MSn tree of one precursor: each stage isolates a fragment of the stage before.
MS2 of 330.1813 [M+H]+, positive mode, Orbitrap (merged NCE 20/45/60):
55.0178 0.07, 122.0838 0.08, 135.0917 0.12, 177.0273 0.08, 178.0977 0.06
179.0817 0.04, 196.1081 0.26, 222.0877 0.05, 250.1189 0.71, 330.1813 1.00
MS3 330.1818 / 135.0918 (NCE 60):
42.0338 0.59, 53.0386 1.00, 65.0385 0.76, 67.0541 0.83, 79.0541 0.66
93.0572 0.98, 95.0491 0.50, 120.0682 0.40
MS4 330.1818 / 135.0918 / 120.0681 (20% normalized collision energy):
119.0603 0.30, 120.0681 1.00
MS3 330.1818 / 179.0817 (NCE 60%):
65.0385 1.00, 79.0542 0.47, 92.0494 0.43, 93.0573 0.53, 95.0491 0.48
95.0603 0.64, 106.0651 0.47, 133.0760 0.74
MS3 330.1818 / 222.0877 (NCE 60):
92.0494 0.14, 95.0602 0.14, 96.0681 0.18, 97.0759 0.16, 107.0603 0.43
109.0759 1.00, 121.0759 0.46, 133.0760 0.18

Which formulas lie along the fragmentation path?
C18H24N3O3+, minus C10H13NO3 gives C8H11N2+, minus CH3 gives C7H8N2+
C18H24N3O3+, minus C9H13NO gives C9H11N2O2+
C18H24N3O3+, minus C8H12 gives C10H12N3O3+
1. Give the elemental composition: C18H23N3O3
2. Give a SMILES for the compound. Cn1cncc1C1CN(C(=O)C2CC3C=CC2CC3)CC1C(=O)O
